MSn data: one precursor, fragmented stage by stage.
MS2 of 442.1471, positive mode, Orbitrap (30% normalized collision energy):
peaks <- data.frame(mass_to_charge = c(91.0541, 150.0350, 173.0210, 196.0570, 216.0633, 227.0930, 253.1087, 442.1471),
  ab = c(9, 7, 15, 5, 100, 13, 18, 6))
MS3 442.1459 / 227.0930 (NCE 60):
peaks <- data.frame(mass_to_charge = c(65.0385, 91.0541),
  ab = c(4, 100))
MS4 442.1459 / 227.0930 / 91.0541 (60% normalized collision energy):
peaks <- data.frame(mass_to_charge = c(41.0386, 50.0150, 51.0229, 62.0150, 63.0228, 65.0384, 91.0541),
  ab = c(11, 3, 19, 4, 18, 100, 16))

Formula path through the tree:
C22H19F3N5O2+, minus C10H8F3NO gives C12H11N4O+, minus C5H4N4O gives C7H7+
How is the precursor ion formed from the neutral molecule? [M+H]+
Proposed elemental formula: C22H18F3N5O2
Structure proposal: O=C(NCCn1ncc2c(=O)n(Cc3ccccc3)cnc21)c1ccccc1C(F)(F)F
